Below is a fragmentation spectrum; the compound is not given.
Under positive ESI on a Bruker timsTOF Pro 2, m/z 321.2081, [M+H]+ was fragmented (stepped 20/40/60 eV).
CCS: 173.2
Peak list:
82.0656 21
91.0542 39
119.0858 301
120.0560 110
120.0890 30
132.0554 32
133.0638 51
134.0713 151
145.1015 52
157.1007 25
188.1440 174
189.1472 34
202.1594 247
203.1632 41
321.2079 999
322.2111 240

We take [M+H]+, so the intact neutral weighs 321.2081 - 1.0073 = 320.2008 Da.
10 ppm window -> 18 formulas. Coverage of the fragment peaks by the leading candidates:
C17H25FN4O -1.3 ppm, 74%
C20H24N4 +2.3 ppm, 74%
C17H28N4S -8.3 ppm, 74%
Result: C20H24N4 (+2.3 ppm, RDBE 11). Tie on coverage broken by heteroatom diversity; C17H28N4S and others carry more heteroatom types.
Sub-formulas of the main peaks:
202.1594 C14H20N+, loss of C6H5N3
188.1440 C13H18N+, loss of C7H7N3
134.0713 C7H8N3+, loss of C13H17N
120.0560 C6H6N3+, loss of C14H19N
119.0858 C9H11+, loss of C11H14N4
Structural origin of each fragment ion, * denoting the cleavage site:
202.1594 *CN1CCCCC1c1cccc(C)c1C
188.1440 *N1CCCCC1c1cccc(C)c1C
134.0713 *Cc1cnc2ncccn12
120.0560 *c1cnc2ncccn12
What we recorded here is 2-(2,3-dimethylphenyl)-1-({imidazo[1,2-a]pyrimidin-3-yl}methyl)piperidine, with formula C20H24N4 and SMILES Cc1cccc(C2CCCCN2Cc2cnc3ncccn23)c1C.
